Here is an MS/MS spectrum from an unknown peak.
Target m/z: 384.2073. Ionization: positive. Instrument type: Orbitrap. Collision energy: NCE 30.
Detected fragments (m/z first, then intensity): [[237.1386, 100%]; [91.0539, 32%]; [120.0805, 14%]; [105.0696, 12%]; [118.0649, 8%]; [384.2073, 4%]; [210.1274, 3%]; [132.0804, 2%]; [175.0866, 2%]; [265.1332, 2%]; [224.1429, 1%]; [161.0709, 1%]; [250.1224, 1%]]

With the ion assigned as [M+H]+, the free molecule has mass 384.2073 - 1.0073 = 383.2000.
Formula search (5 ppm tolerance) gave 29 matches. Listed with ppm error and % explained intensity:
C25H25N3O +0.7 ppm, 100%
C15H23F2N9O +1.7 ppm, 100%
C22H26FN3O2 -2.3 ppm, 100%
C15H26FN9S -4.1 ppm, 96%
C18H22FN9 +4.7 ppm, 96%
Fragment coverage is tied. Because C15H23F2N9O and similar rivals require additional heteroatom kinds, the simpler C25H25N3O is chosen (+0.7 ppm; RDBE 15).
Observed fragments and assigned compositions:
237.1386 C16H17N2+, loss of C9H9NO
210.1274 C15H16N+, loss of C10H10N2O
120.0805 C8H10N+, loss of C17H16N2O
118.0649 C8H8N+, loss of C17H18N2O
105.0696 C8H9+, loss of C17H17N3O
91.0539 C7H7+, loss of C18H19N3O; benzyl/tropylium
Annotated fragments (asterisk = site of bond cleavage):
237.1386 *C(c1ccc(C)cc1)N(*)N=C(C)c1ccccc1
210.1274 *C(c1ccc(C)cc1)N(*)Cc1ccccc1
120.0805 *N=C(C)c1ccccc1
118.0649 *N=C(C)c1ccccc1
Formula C25H25N3O - structure C(c1ccccc1)N1CC(=O)N(N=C(C)c2ccccc2)C1c1ccc(C)cc1.
